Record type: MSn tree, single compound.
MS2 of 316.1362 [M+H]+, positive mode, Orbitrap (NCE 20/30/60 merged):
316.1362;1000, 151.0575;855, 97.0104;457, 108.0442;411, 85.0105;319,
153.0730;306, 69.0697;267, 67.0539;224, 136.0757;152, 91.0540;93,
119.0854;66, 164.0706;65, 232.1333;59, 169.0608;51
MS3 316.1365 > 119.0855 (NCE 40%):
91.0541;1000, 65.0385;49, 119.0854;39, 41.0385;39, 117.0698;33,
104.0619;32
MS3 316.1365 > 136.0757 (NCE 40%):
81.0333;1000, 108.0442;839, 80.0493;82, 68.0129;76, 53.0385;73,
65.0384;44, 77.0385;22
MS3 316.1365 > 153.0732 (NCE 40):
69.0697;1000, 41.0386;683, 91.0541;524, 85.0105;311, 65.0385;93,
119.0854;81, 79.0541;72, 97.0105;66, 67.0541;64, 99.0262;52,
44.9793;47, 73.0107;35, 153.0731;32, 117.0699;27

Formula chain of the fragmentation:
C18H22NO2S+ -(C10H12OS)-> C8H10NO+
C18H22NO2S+ -(C9H9NO2)-> C9H13S+
Question: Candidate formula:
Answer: C18H21NO2S
Question: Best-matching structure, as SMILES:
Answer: CCOc1ccc(NC(=O)C2(c3cccs3)CCCC2)cc1
